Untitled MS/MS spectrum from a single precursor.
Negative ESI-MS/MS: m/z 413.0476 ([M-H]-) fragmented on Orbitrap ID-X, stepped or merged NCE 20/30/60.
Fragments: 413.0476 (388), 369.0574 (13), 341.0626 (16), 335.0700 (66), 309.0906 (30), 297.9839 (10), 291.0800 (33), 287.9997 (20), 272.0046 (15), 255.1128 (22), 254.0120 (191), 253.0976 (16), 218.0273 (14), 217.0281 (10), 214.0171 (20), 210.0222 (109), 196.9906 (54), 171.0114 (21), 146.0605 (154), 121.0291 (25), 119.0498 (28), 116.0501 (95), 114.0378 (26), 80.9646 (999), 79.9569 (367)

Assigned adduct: [M-H]-. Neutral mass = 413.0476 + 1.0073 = 414.0549 Da.
Got 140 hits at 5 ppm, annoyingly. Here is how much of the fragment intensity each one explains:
C18H15N4O4PS -0.7 ppm, 99%
C19H15ClN4O3S -1.1 ppm, 98%
C10H17ClFN8O3PS -1.4 ppm, 100%
C16H18N2O7S2 -1.6 ppm, 100%
Equal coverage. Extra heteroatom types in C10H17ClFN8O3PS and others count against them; C16H18N2O7S2 stands (-1.6 ppm, RDBE 9).
Reading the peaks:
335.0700 C15H15N2O5S-, loss of CH2O2S
254.0120 C10H8NO5S-, loss of C6H9NO2S
210.0222 C9H8NO3S-, loss of C7H9NO4S
146.0605 C9H8NO-, loss of C7H9NO6S2
116.0501 C8H6N-, loss of C8H11NO7S2
80.9646 HO3S-, loss of C16H16N2O4S
79.9569 O3S-, loss of C16H17N2O4S; SO3 radical anion
Cleavage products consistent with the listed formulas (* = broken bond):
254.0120 *C(=O)C(*)NC(=O)C(c1ccccc1)S(=O)(=O)O
80.9646 *S(=O)(=O)O
79.9569 *S(=O)(=O)O
Assigned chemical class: Organic acids and derivatives > Carboxylic acids and derivatives > Amino acids, peptides, and analogues
Hit: Sulbenicillin, C16H18N2O7S2, CC1(C)SC2C(NC(=O)C(c3ccccc3)S(=O)(=O)O)C(=O)N2C1C(=O)O
